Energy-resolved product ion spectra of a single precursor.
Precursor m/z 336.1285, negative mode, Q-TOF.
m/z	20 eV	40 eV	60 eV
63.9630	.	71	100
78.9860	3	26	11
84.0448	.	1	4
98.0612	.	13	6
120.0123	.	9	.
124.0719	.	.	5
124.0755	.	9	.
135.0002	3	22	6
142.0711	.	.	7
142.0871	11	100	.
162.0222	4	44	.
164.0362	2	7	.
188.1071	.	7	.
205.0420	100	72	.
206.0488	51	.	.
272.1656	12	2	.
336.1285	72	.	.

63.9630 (O2S-) becomes the base peak at high energy, while 205.0420 (C7H11NO4S-) holds that role at low energy.
ADDUCT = [M-H]-
FRAGMENTS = 206.0488 C7H12NO4S-; 205.0420 C7H11NO4S-; 162.0222 C5H8NO3S-; 142.0871 C7H12NO2-; 135.0002 C3H5NO3S-; 98.0612 C5H8NO-; 78.9860 CH3O2S-; 63.9630 O2S-
FORMULA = C17H23NO4S
SMILES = O=C(CS(=O)(=O)C1CCCc2ccccc21)NCC1CCCO1
NAME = N-[(oxolan-2-yl)methyl]-2-(1,2,3,4-tetrahydronaphthalene-1-sulfonyl)acetamide
